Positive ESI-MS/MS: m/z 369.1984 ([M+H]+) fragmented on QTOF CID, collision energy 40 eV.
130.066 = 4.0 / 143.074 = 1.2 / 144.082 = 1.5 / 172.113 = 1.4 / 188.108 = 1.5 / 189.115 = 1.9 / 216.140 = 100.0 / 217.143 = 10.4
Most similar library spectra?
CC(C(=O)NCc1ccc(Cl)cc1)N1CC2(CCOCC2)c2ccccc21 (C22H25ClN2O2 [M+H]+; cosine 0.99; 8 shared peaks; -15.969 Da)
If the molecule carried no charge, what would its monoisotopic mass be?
368.1900
Formula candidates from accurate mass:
C22H25FN2O2 (+3.0 ppm), C20H33O2PS (-7.5 ppm), C17H28N4O3S (+7.9 ppm); 52 CHNOPSFCl formulas within 10 ppm
What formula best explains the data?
C22H25FN2O2
DBE:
11
Any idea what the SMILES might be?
c1ccc2c(c1)N(C(C)C(=O)NCc1ccc(F)cc1)CC21CCOCC1
